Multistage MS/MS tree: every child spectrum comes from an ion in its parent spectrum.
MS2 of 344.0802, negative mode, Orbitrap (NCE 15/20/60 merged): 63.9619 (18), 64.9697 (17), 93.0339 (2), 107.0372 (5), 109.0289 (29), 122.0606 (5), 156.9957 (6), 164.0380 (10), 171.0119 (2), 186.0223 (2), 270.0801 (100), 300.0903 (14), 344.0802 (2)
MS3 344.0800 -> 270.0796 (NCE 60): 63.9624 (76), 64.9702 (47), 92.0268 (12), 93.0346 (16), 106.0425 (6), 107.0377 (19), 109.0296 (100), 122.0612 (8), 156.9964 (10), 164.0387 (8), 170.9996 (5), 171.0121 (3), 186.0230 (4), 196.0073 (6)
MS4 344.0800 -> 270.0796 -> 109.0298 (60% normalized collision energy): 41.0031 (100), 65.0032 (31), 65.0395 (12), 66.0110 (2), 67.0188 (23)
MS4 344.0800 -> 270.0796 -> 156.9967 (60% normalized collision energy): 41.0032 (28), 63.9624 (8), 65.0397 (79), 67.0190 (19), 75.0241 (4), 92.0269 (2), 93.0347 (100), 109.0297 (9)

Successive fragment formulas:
C14H18NO7S- -(C2H2O3)-> C12H16NO4S-
1. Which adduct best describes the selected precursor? [M-H]-
2. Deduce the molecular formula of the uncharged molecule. C14H19NO7S
3. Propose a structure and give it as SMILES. COc1cc(S(=O)(=O)NC2CCCOC2)cc(C(=O)O)c1OC
